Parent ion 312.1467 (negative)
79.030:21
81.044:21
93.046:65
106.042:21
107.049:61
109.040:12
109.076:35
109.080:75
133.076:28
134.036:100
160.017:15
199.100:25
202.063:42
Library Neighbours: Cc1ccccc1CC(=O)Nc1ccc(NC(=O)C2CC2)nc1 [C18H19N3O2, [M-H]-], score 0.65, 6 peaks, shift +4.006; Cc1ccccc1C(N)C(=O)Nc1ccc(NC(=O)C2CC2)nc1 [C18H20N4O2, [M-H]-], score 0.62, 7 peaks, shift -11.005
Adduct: [M-H]-
Formula: C16H19N5O2
Precursor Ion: C16H18N5O2-
Fragments: 202.063 C10H8N3O2-; 134.036 C6H4N3O-; 93.046 C5H5N2-
Smiles: CC(C)c1cc(C(=O)Nc2ccc(NC(=O)C3CC3)nc2)n[nH]1
Name: N-(6-cyclopropaneamidopyridin-3-yl)-5-(propan-2-yl)-1H-pyrazole-3-carboxamide
Instrument: Bruker timsTOF Pro 2
Collision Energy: 60 eV
Ccs: 187.1
